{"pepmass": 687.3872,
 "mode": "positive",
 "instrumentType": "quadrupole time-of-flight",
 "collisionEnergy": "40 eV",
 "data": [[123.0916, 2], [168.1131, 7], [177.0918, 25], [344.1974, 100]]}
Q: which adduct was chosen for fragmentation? [2M+H]+. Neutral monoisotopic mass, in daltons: 343.1896. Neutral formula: C19H25N3O3. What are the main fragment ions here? 344.1974 C19H26N3O3+; 177.0918 C11H13O2+; 168.1131 C8H14N3O+. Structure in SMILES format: Cc1n[nH]c(C)c1C(C)C(=O)NC(C)(C)c1ccc2c(c1)OCCO2.
